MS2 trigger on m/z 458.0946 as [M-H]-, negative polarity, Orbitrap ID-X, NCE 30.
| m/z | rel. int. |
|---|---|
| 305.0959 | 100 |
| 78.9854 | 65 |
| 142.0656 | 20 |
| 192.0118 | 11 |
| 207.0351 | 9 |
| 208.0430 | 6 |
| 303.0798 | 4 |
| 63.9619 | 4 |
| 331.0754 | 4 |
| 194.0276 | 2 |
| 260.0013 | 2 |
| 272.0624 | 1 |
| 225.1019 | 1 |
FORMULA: C22H22ClN3O4S
SMILES: c1(NC(=O)CS(=O)(=O)c2cn(CC(=O)N3CCCC3)c3ccccc23)cccc(Cl)c1
